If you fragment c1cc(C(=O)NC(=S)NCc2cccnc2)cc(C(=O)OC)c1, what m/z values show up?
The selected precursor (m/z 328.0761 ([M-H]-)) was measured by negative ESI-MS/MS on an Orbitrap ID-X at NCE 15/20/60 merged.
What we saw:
strong (>30%): 149.0176 [C7H5N2S-] 178.0506 [C9H8NO3-] 328.0769 [C16H14N3O3S-]
medium (5-30%): 41.9980 [CNO-] 57.9753 [CNS-] 158.0351 269.0929 294.0880
weak (<5%): 103.0295 121.0286 [C7H5O2-] 195.0116 203.0453
